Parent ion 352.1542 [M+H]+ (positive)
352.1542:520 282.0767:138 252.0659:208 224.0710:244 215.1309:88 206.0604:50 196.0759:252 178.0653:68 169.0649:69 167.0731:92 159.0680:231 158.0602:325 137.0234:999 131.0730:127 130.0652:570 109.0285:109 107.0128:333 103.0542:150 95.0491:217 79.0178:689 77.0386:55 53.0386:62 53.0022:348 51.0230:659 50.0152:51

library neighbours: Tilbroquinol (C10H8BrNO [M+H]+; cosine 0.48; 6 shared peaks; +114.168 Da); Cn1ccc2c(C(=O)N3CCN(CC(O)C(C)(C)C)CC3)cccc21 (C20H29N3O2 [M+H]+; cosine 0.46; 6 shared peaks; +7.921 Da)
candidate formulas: C21H21NO4 (-0.4 ppm), C13H25N3O6S (+1.5 ppm), C14H27ClN3O3P (-2.7 ppm), C11H23Cl2N9 (+4.5 ppm), C9H24F3N7S2 (-5.0 ppm); 32 CHNOPSFCl formulas within 5 ppm
formula: C21H21NO4
fragments: 137.0234 C7H5O3+; 79.0178 C5H3O+; 51.0230 C4H3+
smiles: CCCCCN1C(=O)C2(COc3cc4c(cc32)OCO4)c2ccccc21
instrument: Orbitrap ID-X, MSn scans merged into one pseudo-MS2
collision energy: merged NCE 20/40/45/60
